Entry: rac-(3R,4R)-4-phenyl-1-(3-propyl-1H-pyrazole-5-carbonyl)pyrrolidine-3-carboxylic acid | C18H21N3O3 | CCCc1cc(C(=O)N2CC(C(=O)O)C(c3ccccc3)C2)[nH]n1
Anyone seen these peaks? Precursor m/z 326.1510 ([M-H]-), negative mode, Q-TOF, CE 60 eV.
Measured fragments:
[81.046, 28] <C4H5N2->; [92.052, 27] <C6H6N->; [93.045, 43] <C5H5N2->; [105.034, 98]; [109.077, 196] <C6H9N2->; [115.054, 192] <C9H7->; [117.072, 999] <C9H9->; [152.084, 59] <C7H10N3O->
CCS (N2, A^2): 185.2
